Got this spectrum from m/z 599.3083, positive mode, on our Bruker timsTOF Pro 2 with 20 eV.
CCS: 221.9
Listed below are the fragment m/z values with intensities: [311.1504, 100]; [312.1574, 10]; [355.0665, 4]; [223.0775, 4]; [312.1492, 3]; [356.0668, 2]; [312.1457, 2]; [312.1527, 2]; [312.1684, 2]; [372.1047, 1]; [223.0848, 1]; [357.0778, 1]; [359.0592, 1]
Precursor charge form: [2M+Na]+
Which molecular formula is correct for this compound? C15H20N4O2
Suggested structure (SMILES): COC1CC(CO)N(Cc2cnn(-c3ccccc3)n2)C1
Known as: [(2S,4S)-4-methoxy-1-[(2-phenyl-2H-1,2,3-triazol-4-yl)methyl]pyrrolidin-2-yl]methanol
